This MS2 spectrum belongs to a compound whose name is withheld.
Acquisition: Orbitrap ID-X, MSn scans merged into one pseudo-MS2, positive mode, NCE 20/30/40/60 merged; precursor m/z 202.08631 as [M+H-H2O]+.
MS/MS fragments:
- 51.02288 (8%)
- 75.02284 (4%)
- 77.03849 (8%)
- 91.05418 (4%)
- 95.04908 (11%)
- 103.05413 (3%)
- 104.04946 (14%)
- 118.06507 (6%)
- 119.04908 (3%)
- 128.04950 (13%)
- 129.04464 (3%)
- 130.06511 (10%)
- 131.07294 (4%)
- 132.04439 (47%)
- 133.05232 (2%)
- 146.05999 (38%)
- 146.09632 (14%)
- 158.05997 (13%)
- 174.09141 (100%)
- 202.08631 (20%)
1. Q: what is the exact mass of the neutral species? 219.0895
2. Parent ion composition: C12H12NO2+
3. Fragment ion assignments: 174.09141 C11H12NO+, 158.05997 C10H8NO+, 146.09632 C10H12N+, 146.05999 C9H8NO+, 132.04439 C8H6NO+, 128.04950 C9H6N+, 104.04946 C7H6N+, 95.04908 C6H7O+
4. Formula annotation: C12H13NO3
5. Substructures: carboxylic acid, lactam, benzene ring
6. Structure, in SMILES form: O=C(O)CCC1Cc2ccccc2NC1=O
